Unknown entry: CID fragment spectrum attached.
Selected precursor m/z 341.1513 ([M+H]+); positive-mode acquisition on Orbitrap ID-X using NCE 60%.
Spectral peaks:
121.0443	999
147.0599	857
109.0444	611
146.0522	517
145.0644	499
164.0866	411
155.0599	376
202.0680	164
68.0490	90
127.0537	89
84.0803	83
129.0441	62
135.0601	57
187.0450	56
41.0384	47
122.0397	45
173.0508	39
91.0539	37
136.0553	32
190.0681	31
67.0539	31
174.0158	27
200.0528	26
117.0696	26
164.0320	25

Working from [M+H]+: M = 341.1513 - 1.0073 = 340.1440 Da.
5 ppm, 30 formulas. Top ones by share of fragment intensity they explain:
C17H25FN2S2 -0.9 ppm, 81%
C16H21FN2O5 +1.7 ppm, 86%
C17H17FN6O -2.2 ppm, 94%
Taking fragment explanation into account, C17H17FN6O ranks highest (-2.2 ppm; RDBE 12).
With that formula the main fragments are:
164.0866 C10H11FN+, loss of C7H7N5O
121.0443 C8H6F+, loss of C9H12N6O
109.0444 C7H6F+, loss of C10H12N6O; fluorobenzyl
68.0490 C4H6N+, loss of C13H12FN5O
41.0384 C3H5+, loss of C14H13FN6O
Fragment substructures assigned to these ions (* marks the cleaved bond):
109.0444 *C(*)c1ccc(F)cc1
Formula C17H17FN6O - structure Cn1cc(-c2cn(C(C(=O)NC3CC3)c3ccc(F)cc3)nn2)cn1.
